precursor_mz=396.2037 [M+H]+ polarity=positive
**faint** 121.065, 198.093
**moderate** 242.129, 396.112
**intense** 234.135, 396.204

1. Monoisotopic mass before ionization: 395.1957
2. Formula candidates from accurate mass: C21H25N5O3 (+1.7 ppm), C19H27F2N5S (+2.3 ppm), C13H30ClN9OS (-4.6 ppm); 31 CHNOPSFCl formulas within 5 ppm
3. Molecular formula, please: C21H25N5O3
4. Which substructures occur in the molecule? amide; methoxy; benzene ring; pyrazole; pyrimidine
5. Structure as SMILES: CCCc1cc(=O)nc(-n2nc(C)cc2NC(=O)CCc2ccc(OC)cc2)[nH]1
6. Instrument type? Orbitrap ID-X
7. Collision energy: NCE 20%
